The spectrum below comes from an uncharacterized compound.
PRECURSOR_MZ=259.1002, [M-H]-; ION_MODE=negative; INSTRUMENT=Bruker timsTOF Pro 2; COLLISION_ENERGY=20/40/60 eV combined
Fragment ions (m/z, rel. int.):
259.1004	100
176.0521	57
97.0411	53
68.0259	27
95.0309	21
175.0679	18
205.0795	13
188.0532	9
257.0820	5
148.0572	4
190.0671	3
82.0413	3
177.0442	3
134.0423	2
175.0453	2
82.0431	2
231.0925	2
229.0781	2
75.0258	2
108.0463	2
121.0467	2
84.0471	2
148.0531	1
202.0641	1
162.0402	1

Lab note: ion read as [M-H]-, so M = 259.1002 + 1.0073 = 260.1075 Da.
The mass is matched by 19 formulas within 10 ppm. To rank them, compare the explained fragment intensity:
C13H13FN4O +0.5 ppm, 98%
C8H16N6O2S +7.4 ppm, 79%
C10H14F2N4O2 -3.9 ppm, 63%
C11H18FN2O2P -5.8 ppm, 57%
C12H18ClFN2O -6.5 ppm, 55%
Fragment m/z 95.0309 (C6H4F-) is derivable from C13H13FN4O only; C8H16N6O2S lacks the atoms for it.
Since C13H13FN4O explains more fragment intensity than any rival, it was chosen (+0.5 ppm, RDBE 9).
Peak-by-peak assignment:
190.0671 C11H9FNO-, loss of C2H3N3
176.0521 C10H7FNO-, loss of C3H5N3
148.0572 C9H7FN-, loss of C4H5N3O
95.0309 C6H4F-, loss of C7H8N4O
82.0413 C3H4N3-, loss of C10H8FNO
68.0259 C2H2N3-, loss of C11H10FNO
Substructures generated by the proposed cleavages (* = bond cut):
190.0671 *CC(=O)NC1(c2cccc(F)c2)CC1
176.0521 *C(=O)NC1(c2cccc(F)c2)CC1
148.0572 *NC1(c2cccc(F)c2)CC1
95.0309 *c1cccc(F)c1
It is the C13H13FN4O compound drawn as O=C(Cn1ccnn1)NC1(c2cccc(F)c2)CC1.
